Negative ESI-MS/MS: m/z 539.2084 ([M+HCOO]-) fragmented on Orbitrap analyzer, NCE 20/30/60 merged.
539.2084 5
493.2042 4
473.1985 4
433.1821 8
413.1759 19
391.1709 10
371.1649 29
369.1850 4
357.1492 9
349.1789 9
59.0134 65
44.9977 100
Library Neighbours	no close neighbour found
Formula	C26H32F2O7
Fragments	493.2042 C26H31F2O7-; 473.1985 C26H30FO7-; 59.0134 C2H3O2-; 44.9977 CHO2-
Smiles	CC(=O)OCC(=O)C1(OC(C)=O)C(C)CC2C3CC(F)C4=CC(=O)C=CC4(C)C3(F)C(O)CC21C
Name	Diflorasone diacetate
